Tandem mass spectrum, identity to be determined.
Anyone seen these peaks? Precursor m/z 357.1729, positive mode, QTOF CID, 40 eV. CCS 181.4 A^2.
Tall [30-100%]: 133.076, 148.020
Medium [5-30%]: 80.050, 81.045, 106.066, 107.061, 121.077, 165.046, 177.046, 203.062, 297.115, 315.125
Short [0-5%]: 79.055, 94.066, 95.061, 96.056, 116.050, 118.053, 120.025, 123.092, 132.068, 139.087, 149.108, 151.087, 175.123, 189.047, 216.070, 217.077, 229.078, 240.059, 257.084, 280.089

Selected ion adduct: [M+H]+
Annotated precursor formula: C19H22FN4O2+
The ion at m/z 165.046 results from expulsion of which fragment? C11H16N2O
Deduce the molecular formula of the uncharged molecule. C19H21FN4O2
How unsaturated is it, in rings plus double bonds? 11
Deduced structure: CC(C)n1cc(C2CN(C(=O)c3cccc(F)c3C#N)CC2CO)cn1
Any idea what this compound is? 2-fluoro-6-[(3S,4R)-3-(hydroxymethyl)-4-[1-(propan-2-yl)-1H-pyrazol-4-yl]pyrrolidine-1-carbonyl]benzonitrile
